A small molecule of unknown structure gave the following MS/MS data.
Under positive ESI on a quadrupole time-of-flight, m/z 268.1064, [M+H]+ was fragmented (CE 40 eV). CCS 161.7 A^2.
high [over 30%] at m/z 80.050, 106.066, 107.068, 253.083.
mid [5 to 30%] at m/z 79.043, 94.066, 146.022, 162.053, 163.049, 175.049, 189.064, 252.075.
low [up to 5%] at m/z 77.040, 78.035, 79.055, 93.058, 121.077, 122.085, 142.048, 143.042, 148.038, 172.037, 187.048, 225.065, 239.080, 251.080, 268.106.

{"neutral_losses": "CH3 (a methyl radical) to 253.083", "formula": "C13H12F3N3", "groups": "pyridine, trifluoromethyl", "smiles": "CC(Nc1ccc(C(F)(F)F)cn1)c1ccncc1"}
